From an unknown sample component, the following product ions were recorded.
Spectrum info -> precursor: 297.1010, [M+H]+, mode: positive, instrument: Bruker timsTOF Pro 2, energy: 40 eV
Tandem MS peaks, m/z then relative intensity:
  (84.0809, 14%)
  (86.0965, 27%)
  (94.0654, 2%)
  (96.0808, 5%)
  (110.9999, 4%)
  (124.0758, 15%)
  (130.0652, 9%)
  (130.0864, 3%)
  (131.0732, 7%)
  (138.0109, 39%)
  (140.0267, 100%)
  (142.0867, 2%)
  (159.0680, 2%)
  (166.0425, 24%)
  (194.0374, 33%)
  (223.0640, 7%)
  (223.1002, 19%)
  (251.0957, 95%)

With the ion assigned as [M+H]+, the free molecule has mass 297.1010 - 1.0073 = 296.0937.
42 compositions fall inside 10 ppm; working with C14H17ClN2O3 (+3.2 ppm; RDBE 7).
Going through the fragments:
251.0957 C13H16ClN2O+, loss of formic acid (or H2O + CO) (CH2O2)
223.1002 C12H16ClN2+, loss of C2H2O3
194.0374 C10H9ClNO+, loss of C4H9NO2
166.0425 C9H9ClN+, loss of C5H9NO3
140.0267 C7H7ClN+, loss of C7H11NO3
138.0109 C7H5ClN+, loss of C7H13NO3
124.0758 C7H10NO+, loss of C7H8ClNO2
86.0965 C5H12N+, loss of C9H6ClNO3
84.0809 C5H10N+, loss of C9H8ClNO3
Assign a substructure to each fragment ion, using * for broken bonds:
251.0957 *C(C)N(C)C1CCN(c2ccccc2Cl)C1=O
194.0374 *C1CCN(c2ccccc2Cl)C1=O
140.0267 *CN(*)c1ccccc1Cl
138.0109 *CN(*)c1ccccc1Cl
Candidate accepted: O=C(O)C(C)N(C)C1CCN(c2ccccc2Cl)C1=O, C14H17ClN2O3.
